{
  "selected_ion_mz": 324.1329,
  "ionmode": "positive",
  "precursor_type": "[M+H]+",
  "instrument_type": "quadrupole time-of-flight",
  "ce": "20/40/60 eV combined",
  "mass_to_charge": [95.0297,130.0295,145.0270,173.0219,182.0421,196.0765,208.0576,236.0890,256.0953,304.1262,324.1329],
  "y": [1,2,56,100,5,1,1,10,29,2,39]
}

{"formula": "C16H16F3N3O", "smiles": "O=C(c1ccccc1C(F)(F)F)N1CCCC(n2cccn2)C1"}
